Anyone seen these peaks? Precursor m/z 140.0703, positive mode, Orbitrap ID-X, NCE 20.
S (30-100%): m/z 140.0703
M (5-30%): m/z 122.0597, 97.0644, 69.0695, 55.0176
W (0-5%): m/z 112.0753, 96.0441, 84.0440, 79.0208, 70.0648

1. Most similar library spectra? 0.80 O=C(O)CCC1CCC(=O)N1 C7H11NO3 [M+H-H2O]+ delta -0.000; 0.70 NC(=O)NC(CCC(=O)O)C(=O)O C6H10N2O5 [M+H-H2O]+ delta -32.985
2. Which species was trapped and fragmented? [M+H]+
3. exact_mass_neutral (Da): 139.0633
4. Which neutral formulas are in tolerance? C7H9NO2 (-2.2 ppm)
5. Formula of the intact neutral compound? C7H9NO2
6. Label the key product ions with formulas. 122.0597 C7H8NO+, 97.0644 C6H9O+, 69.0695 C5H9+, 55.0176 C3H3O+
7. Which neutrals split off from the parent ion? H2O (water) to 122.0597, CHNO (isocyanic acid) to 97.0644
8. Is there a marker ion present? 70.0648 = pyrrolinium (proline/pyrrolidine immonium)
9. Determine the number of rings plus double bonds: 4
10. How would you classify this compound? Pyrrolizidinones
11. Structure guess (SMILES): O=C1CCC2CCC(=O)N12
12. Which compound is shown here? Rolziracetam
